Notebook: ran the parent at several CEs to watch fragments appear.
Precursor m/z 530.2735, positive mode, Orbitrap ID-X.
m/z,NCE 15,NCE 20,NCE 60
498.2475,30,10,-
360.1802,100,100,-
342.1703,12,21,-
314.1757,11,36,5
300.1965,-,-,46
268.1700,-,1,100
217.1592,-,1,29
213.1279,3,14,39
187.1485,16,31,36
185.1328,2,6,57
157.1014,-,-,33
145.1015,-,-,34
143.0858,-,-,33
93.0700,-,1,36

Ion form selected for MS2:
[M+H]+
Which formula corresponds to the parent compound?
C29H39NO8
Which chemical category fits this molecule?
Amino acids, peptides, and analogues
Assigned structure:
C1CCC2(C)C3=C(CN(C(CCC(=O)O)C(=O)O)C3=O)C(OC)C(OC(=O)C=CC=CC=CC)C2C1(C)C
